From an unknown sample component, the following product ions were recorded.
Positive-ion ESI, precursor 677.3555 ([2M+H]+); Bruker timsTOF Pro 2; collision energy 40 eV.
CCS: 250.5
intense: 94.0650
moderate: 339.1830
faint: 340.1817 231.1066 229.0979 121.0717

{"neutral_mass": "338.1743", "precursor_ion": "C38H45N8O4+", "fragments": "339.1830 C19H23N4O2+; 229.0979 C13H13N2O2+; 94.0650 C6H8N+", "formula": "C19H22N4O2", "rdbe": "11", "groups": "amide; benzene ring; imidazole", "smiles": "c1cc(CNC(=O)c2ccc3c(c2)[nH]c(=O)n3C2CCCC2)n(C)c1", "name": "1-cyclopentyl-N-[(1-methyl-1H-pyrrol-2-yl)methyl]-2-oxo-2,3-dihydro-1H-1,3-benzodiazole-5-carboxamide"}
